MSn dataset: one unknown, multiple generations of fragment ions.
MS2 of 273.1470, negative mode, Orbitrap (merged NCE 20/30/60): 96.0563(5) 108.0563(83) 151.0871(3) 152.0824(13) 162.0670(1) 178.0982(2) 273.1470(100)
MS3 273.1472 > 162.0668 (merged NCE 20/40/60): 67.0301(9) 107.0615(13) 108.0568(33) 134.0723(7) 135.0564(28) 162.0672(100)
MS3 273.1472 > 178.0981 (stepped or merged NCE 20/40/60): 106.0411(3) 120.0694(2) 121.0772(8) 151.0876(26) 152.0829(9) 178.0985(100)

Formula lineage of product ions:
C13H17N6O- -(C5H9N3)-> C8H8N3O-
C13H17N6O- -(C4H5N3)-> C9H12N3O-
Q: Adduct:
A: [M-H]-
Q: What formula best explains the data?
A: C13H18N6O
Q: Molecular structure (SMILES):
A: COCc1nc(C)cc(N2CC(c3n[nH]c(C)n3)C2)n1
